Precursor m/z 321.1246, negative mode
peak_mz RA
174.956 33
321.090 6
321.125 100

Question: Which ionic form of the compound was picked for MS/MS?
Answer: [M-H]-
Question: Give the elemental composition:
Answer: C19H18N2O3
Question: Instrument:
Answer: Orbitrap ID-X
Question: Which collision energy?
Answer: NCE 20%
